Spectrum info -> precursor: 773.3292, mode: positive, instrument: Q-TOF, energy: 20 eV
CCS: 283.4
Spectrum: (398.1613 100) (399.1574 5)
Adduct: [2M+Na]+
Formula: C20H26ClN3O2
